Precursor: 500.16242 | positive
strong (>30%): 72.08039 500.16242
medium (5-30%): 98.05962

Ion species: [M+H]+. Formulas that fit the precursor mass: C23H25F4N3O3S (-0.3 ppm), C18H37ClF2NO4PS2 (-1.4 ppm), C19H24F2N7O5P (+1.4 ppm), C17H36ClFNO8PS (-4.1 ppm), C23H28F3N3O2S2 (-4.7 ppm); 187 CHNOPSFCl formulas within 5 ppm. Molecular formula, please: C23H25F4N3O3S. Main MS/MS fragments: 98.05962 C5H8NO+, 72.08039 C4H10N+. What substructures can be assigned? amide; secondary amine; sulfonamide; benzene ring; pyrrolidine; trifluoromethyl; aryl fluoride. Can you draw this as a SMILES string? O=C(C(Cc1cccc(C(F)(F)F)c1)NS(=O)(=O)c1cc(F)c2c(c1)CCNC2)N1CCCC1. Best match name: PFI-2. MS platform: Orbitrap ID-X. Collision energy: 20% (normalized).
